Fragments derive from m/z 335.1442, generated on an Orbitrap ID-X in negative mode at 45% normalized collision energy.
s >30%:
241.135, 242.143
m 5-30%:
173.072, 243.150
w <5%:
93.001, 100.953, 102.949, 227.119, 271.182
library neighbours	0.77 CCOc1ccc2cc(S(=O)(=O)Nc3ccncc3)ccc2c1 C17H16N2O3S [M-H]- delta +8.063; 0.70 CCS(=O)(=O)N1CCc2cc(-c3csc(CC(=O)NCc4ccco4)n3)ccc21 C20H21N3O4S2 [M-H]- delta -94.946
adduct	[M-H]-
neutral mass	336.1508
formula	C17H24N2O3S
fragments	242.143 C15H18N2O-; 241.135 C15H17N2O-; 173.072 C10H9N2O-
smiles	CCS(=O)(=O)N1CCCc2ccc(NC(=O)C3CCCC3)cc21
name	N-[1-(ethanesulfonyl)-1,2,3,4-tetrahydroquinolin-7-yl]cyclopentanecarboxamide
